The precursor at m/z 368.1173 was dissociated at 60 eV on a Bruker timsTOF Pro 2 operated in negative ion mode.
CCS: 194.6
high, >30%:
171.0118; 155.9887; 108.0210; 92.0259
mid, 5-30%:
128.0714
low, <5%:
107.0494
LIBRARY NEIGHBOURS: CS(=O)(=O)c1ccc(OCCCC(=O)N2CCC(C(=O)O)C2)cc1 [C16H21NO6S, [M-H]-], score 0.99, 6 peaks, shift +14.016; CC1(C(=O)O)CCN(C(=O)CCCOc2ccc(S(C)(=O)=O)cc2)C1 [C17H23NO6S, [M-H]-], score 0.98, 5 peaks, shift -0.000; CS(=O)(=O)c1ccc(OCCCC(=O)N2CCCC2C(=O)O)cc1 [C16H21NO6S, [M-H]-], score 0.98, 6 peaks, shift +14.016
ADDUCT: [M-H]-
CANDIDATE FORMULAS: C17H23NO6S (-0.1 ppm), C18H24FNO2S2 (+3.6 ppm), C18H19N5O2S (-3.7 ppm), C13H17ClFN9O (+4.6 ppm), C17H20FNO7 (+5.9 ppm); 91 CHNOPSFCl formulas within 10 ppm
FORMULA: C17H23NO6S
SMILES: C(COc1ccc(S(C)(=O)=O)cc1)CC(=O)N1CCCC(C(=O)O)C1
